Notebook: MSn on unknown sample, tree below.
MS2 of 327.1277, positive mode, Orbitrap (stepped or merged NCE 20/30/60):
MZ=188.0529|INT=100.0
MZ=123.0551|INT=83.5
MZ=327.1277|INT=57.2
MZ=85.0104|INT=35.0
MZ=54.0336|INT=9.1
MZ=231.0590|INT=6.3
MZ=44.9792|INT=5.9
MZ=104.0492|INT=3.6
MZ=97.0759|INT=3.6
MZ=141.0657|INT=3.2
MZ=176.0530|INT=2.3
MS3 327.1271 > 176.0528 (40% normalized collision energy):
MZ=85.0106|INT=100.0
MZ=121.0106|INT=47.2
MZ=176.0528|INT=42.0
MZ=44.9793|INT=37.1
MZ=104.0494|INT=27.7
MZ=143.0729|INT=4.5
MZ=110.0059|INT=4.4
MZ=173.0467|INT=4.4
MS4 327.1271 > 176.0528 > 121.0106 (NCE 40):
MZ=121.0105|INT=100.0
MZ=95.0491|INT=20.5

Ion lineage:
C17H19N4OS+ -(C7H9N3O)-> C10H10NS+ -(C3H5N)-> C7H5S+
{"adduct": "[M+H]+", "formula": "C17H18N4OS", "smiles": "Cc1cc(C(=O)NCCc2csc(-c3ccccc3)n2)n(C)n1"}
